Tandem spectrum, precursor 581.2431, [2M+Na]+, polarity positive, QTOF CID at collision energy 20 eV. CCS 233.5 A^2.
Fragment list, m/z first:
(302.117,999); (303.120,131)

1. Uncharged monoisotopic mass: 279.1271
2. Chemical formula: C15H18FNO3
